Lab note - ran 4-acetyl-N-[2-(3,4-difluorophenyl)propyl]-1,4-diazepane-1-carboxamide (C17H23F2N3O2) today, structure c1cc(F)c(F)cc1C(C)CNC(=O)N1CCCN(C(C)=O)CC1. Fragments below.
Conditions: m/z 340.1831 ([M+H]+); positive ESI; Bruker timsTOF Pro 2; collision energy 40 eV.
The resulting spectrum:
72.044 6 C3H6NO+
84.081 15 C5H10N+
100.076 79 C5H10NO+
101.108 57 C5H13N2+
126.092 11 C7H12NO+
127.087 100 C6H11N2O+
143.118 32 C7H15N2O+
169.097 6 C8H13N2O2+
Collision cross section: 170.7
